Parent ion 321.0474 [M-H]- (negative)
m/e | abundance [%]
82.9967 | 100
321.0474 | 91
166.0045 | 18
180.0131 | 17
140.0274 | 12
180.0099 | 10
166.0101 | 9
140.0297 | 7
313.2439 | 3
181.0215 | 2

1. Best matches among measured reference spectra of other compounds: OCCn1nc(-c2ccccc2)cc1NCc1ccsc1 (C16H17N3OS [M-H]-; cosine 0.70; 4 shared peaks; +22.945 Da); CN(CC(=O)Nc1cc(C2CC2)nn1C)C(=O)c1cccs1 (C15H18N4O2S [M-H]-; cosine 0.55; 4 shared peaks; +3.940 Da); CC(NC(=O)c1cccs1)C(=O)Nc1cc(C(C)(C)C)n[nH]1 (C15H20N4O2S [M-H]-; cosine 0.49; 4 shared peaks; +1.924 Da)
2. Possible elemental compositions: C15H15ClN2O2S (+1.2 ppm), C11H13F3N4S2 (+4.0 ppm), C17H13ClF2O2 (-7.9 ppm); 94 CHNOPSFCl formulas within 10 ppm
3. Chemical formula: C15H15ClN2O2S
4. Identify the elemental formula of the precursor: C15H14ClN2O2S-
5. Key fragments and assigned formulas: 180.0131 C8H6NO2S-; 166.0045 C8H5ClNO-; 140.0274 C7H7ClN-; 82.9967 C4H3S-
6. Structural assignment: s1cccc1CN(C)C(=O)C(=O)Nc1ccc(C)c(Cl)c1
7. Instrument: Bruker timsTOF Pro 2
8. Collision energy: 20/40/60 eV combined
9. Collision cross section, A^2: 178.9
